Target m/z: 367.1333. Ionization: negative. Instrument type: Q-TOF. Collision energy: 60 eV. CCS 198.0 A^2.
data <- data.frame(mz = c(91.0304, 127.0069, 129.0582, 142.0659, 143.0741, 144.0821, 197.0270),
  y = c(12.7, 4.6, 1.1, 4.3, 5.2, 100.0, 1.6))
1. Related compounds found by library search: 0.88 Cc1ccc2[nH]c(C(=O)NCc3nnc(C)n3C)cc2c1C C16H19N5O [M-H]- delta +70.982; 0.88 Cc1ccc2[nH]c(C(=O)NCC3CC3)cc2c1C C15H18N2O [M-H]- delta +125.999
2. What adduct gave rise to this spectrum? [M-H]-
3. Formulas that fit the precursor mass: C12H23Cl2FN8 (-0.3 ppm), C20H21ClN4O (+0.5 ppm), C14H26Cl2F4N2 (-0.9 ppm), C11H22F5N4O2P (+1.4 ppm), C8H23F3N8OS2 (+4.7 ppm); 99 CHNOPSFCl formulas within 10 ppm
4. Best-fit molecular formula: C20H21ClN4O
5. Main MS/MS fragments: 144.0821 C10H10N-, 143.0741 C10H9N-, 142.0659 C10H8N-, 127.0069 C5H4ClN2-, 91.0304 C5H3N2-
6. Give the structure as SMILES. C1CN(C(=O)c2cc3c(C)c(C)ccc3[nH]2)CCN1c1ncccc1Cl
